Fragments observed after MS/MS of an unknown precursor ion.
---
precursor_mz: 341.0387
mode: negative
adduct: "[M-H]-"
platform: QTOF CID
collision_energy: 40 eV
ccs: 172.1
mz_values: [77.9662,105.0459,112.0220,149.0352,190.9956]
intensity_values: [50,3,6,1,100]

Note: [M-H]- assumed; M = 341.0387 + 1.0073 = 342.0460 Da.
Mass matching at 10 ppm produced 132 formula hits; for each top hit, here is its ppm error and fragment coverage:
C10H8F2N8O2S +0.2 ppm, 100%
C12H11F5N2O2S -0.5 ppm, 100%
C11H14Cl2F2N4O2 -0.6 ppm, 100%
C20H10N2O2S -0.9 ppm, 100%
C12H14N4O4S2 +1.0 ppm, 100%
Tied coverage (C12H14N4O4S2 / C20H10N2O2S). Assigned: C12H14N4O4S2 | +1.0 ppm | RDBE 8
Candidate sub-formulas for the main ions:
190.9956 C5H7N2O2S2-, loss of C7H6N2O2
112.0220 C5H6NS-, loss of C7H7N3O4S
105.0459 C6H5N2-, loss of C6H8N2O4S2
77.9662 NO2S-, loss of C12H13N3O2S
Fragments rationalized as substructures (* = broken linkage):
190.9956 *NS(=O)(=O)c1cnc(CC)s1
112.0220 *c1cnc(CC)s1
105.0459 *C(*)Cc1ncccn1
77.9662 *NS(*)(=O)=O
Our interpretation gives 2-(2-ethyl-1,3-thiazole-5-sulfonamido)-3-(pyrimidin-2-yl)propanoic acid (C12H14N4O4S2): CCc1ncc(S(=O)(=O)NC(Cc2ncccn2)C(=O)O)s1
